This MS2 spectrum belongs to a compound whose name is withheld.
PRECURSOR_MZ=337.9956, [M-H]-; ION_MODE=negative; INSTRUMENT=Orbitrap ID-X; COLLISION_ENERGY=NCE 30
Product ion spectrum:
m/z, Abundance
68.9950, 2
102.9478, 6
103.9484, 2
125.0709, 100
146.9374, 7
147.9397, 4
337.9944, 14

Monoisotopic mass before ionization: 339.0041. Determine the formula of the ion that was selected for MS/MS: C13H13BrN3OS-. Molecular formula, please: C13H14BrN3OS. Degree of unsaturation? 8. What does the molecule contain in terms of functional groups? amide; benzene ring; aryl bromide. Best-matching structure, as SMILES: C(C)(C)CC(=O)Nc1nc(-c2ccc(Br)cc2)ns1.
